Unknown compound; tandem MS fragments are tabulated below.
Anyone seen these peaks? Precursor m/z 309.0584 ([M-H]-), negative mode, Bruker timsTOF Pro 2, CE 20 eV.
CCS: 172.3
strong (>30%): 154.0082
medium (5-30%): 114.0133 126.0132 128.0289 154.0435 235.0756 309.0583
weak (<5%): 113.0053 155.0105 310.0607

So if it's [M-H]-, the molecule itself is 309.0584 + 1.0073 = 310.0657 Da.
Elemental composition C13H15ClN4OS (+0.5 ppm, RDBE 8), picked from 72 formulas within 10 ppm.
Peak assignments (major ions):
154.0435 C8H9ClN-, loss of C5H5N3OS
154.0082 C5H4N3OS-, loss of C8H10ClN
128.0289 C4H6N3S-, loss of C9H8ClNO
126.0132 C4H4N3S-, loss of C9H10ClNO
114.0133 C3H4N3S-, loss of C10H10ClNO
The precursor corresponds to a C13H15ClN4OS species with structure Cc1cc(C)c(NC(=O)CSc2nnc(C)[nH]2)c(Cl)c1.
